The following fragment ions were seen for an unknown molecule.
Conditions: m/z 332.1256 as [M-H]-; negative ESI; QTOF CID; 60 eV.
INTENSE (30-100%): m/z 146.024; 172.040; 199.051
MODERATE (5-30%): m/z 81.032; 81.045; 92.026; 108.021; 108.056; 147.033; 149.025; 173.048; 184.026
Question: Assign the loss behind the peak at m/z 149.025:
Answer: C8H13N3O2
Question: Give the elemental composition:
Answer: C16H19N3O5
Question: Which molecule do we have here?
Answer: 2-[4-(2,4-dimethoxybenzamido)-1H-pyrazol-1-yl]-2-methylpropanoic acid
Question: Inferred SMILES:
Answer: COc1ccc(C(=O)Nc2cnn(C(C)(C)C(=O)O)c2)c(OC)c1
